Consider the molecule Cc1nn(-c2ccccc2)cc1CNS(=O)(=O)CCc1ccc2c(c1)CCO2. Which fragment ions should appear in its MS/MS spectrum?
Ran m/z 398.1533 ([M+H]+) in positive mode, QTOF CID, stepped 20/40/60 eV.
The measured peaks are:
# <5%
77.040 [C6H5+] / 103.055 [C8H7+] / 119.086 [C9H11+] / 128.058 / 142.065 [C10H8N+] / 143.067 / 144.081 / 156.068 / 188.119 [C11H14N3+] / 234.070 [C11H12N3OS+]
# 5-30%
91.055 [C7H7+] / 118.066 / 130.066 / 145.076 [C9H9N2+] / 147.081 [C10H11O+] / 169.076 [C11H9N2+] / 186.103 [C11H12N3+]
# >30%
159.092 [C10H11N2+] / 171.092 [C11H11N2+] / 398.154 [C21H24N3O3S+]
Collision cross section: 197.9
